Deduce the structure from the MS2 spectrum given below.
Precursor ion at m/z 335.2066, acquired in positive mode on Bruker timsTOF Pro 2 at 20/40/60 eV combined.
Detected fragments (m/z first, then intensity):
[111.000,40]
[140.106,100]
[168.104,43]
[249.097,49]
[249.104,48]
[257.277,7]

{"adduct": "[M+H]+", "formula": "C17H26N4O3", "name": "3-methyl-N-[5-(oxan-4-yl)-1H-pyrazol-3-yl]-2-(2-oxopyrrolidin-1-yl)butanamide", "smiles": "CC(C)C(C(=O)Nc1cc(C2CCOCC2)[nH]n1)N1CCCC1=O"}
